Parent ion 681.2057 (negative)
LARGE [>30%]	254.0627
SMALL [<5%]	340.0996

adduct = [2M-H]-
formula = C19H16FNO4
fragments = 340.0996 C19H15FNO4-; 254.0627 C15H9FNO2-
smiles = CC(C)(Oc1cc2c(cc1-c1cc(F)cc(C#N)c1)CCO2)C(=O)O
instrument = Bruker timsTOF Pro 2
collision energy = 40 eV
ccs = 250.1
